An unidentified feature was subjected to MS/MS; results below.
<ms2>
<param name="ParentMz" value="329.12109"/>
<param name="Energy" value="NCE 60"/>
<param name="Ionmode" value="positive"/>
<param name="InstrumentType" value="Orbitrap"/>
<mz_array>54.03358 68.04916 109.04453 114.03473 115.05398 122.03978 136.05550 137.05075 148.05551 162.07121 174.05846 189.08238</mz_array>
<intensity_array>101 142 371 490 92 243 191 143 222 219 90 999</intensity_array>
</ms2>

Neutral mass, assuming [M+H]+: 329.12109 - 1.0073 = 328.1138 Da.
5 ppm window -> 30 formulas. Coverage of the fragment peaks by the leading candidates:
C17H14F2N4O +0.7 ppm, 100%
C14H15F3N4O2 -2.7 ppm, 100%
C15H19F2N2O2P -4.3 ppm, 100%
C13H21N4O2PS +4.7 ppm, 89%
C16H19ClF2N2O -4.8 ppm, 100%
No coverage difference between C17H14F2N4O and C14H15F3N4O2 was observed; formula = C17H14F2N4O (+0.7 ppm, RDBE 12).
Product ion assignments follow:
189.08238 C11H10FN2+, loss of C6H5FN2O
174.05846 C10H7FN2+, loss of C7H8FN2O
137.05075 C7H6FN2+, loss of C10H9FN2O
109.04453 C7H6F+, loss of C10H9FN4O; fluorobenzyl
54.03358 C3H4N+, loss of C14H11F2N3O
Fragment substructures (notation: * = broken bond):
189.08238 *CCc1ccn(-c2ccc(F)cc2)n1
174.05846 *Cc1ccn(-c2ccc(F)cc2)n1
Our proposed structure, n1c(CCNC(=O)c2ccc(F)cn2)ccn1-c1ccc(F)cc1, matches the formula C17H14F2N4O.
